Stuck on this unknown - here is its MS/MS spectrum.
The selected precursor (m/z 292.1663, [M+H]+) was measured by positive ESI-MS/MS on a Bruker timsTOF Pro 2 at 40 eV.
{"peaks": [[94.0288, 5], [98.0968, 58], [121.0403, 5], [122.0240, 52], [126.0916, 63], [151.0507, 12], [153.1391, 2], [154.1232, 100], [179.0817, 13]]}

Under [M+H]+, neutral M equals 292.1663 - 1.0073 = 291.1590 Da.
How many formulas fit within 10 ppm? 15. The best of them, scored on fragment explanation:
C15H21N3O3 +2.5 ppm, 100%
C10H22ClN7O +5.5 ppm, 80%
C9H22N7O2P +6.1 ppm, 73%
Preferred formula C15H21N3O3 -- +2.5 ppm, RDBE 7, strongest fragment support.
Explaining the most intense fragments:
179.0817 C9H11N2O2+, loss of C6H11NO
154.1232 C9H16NO+, loss of C6H6N2O2
151.0507 C7H7N2O2+, loss of C8H15NO
126.0916 C7H12NO+, loss of C8H10N2O2
122.0240 C6H4NO2+, loss of C9H18N2O
121.0403 C6H5N2O+, loss of C9H17NO2
98.0968 C6H12N+, loss of C9H10N2O3
Match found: C15H21N3O3 / O=C1CCCCCN1CCCNC(=O)c1cccnc1O
